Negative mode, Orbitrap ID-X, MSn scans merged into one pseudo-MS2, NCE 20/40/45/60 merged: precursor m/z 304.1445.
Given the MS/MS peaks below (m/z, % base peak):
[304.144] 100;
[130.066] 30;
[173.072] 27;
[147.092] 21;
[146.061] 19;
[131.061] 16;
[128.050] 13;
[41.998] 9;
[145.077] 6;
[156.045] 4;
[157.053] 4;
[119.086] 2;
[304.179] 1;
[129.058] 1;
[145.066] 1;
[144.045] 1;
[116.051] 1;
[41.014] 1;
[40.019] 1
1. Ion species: [M-H]-
2. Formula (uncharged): C19H19N3O
3. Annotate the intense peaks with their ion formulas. 173.072 C10H9N2O-, 147.092 C9H11N2-, 146.061 C9H8NO-, 131.061 C8H7N2-, 130.066 C9H8N-
4. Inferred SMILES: Cc1ccc(C=NNC(=O)Cc2c[nH]c3ccccc23)c(C)c1
